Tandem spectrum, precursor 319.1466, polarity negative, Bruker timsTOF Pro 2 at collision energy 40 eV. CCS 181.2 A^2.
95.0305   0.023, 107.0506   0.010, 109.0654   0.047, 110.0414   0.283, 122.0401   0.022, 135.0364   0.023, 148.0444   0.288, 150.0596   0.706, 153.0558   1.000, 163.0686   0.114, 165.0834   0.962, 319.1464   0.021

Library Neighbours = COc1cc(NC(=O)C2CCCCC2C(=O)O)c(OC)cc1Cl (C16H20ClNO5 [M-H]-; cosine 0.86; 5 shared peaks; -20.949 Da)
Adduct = [M-H]-
Formula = C17H21FN2O3
Smiles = c1(F)ccc2c(c1)N(C)CCN2C(=O)C1CCC(C(=O)O)CC1
